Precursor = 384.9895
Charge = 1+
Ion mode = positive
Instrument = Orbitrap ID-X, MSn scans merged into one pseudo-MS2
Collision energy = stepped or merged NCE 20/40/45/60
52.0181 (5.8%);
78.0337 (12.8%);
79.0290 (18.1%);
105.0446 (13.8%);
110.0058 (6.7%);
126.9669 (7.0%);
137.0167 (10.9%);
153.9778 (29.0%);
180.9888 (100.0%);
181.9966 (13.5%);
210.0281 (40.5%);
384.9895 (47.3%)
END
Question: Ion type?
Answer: [M+H]+
Question: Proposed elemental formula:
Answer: C15H13ClN2O2S3
Question: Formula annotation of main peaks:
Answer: 210.0281 C9H10N2S2+, 181.9966 C7H6N2S2+, 180.9888 C7H5N2S2+, 110.0058 C5H4NS+
Question: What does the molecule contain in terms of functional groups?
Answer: aniline nitrogen, sulfonamide, thioether, benzene ring, thiazole, aryl chloride
Question: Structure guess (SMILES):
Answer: CCSc1nc2ccc(NS(=O)(=O)c3ccccc3Cl)cc2s1
Question: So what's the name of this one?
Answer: 2-CHLORO-N-[2-(ETHYLSULFANYL)-1,3-BENZOTHIAZOL-6-YL]BENZENE-1-SULFONAMIDE
